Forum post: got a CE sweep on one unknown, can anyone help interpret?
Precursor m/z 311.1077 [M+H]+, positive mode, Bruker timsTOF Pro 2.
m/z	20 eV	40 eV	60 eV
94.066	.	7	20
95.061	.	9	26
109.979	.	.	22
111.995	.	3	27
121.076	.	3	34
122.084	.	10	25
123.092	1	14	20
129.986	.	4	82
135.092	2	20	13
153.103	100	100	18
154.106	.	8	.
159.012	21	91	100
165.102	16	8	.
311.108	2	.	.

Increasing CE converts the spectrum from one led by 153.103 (C8H13N2O+) to one led by 159.012 (C6H5ClFN2+).
Dominant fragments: 165.102 C9H13N2O+, 159.012 C6H5ClFN2+, 153.103 C8H13N2O+, 129.986 C5H2ClFN+, 123.092 C7H11N2+, 122.084 C7H10N2+, 121.076 C7H9N2+, 111.995 C5H3ClN+. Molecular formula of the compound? C14H16ClFN4O. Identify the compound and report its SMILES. Cn1cc(C2OCCC2CNc2ncc(Cl)cc2F)cn1.
